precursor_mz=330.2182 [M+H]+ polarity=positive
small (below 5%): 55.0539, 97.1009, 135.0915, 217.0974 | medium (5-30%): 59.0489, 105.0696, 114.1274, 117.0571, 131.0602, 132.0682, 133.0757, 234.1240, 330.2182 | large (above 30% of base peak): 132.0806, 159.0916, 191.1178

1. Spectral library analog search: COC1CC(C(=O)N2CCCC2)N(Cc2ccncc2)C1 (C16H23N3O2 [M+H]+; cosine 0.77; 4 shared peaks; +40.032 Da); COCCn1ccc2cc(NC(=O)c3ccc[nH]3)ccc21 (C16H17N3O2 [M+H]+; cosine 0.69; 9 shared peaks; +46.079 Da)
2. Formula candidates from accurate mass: C19H27N3O2 (+1.8 ppm), C9H25F2N9O2 (+3.0 ppm), C18H32ClNO2 (-3.7 ppm), C14H28ClN7 (+4.4 ppm); 12 CHNOPSFCl formulas within 5 ppm
3. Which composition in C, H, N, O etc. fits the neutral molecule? C19H27N3O2
4. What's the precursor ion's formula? C19H28N3O2+
5. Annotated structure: C1CCCC(NC(=O)Nc2cn(CCOC)c3ccccc23)C1C
6. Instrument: Orbitrap ID-X
7. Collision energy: stepped or merged NCE 20/30/60
